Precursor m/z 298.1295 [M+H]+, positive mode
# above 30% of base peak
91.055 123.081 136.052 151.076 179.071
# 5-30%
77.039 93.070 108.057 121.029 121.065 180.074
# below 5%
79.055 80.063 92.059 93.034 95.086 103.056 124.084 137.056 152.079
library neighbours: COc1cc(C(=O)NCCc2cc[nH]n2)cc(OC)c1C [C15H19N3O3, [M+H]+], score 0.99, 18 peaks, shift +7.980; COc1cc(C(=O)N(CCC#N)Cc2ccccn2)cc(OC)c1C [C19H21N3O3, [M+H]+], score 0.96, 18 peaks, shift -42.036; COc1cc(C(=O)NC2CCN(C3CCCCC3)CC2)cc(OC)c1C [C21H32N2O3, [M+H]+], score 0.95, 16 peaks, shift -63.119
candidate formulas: C10H16ClN9 (+1.7 ppm), C14H19NO6 (+3.3 ppm), C9H21Cl2N7 (-4.5 ppm), C8H20N5O5P (+6.8 ppm), C7H20ClN9S (-9.6 ppm); 24 CHNOPSFCl formulas within 10 ppm
formula: C14H19NO6
smiles: COc1cc(C(=O)NCC(C)(O)C(=O)O)cc(OC)c1C
name: 3-[(3,5-dimethoxy-4-methylphenyl)formamido]-2-hydroxy-2-methylpropanoic acid
instrument: Bruker timsTOF Pro 2
collision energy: 40 eV
ccs: 173.1
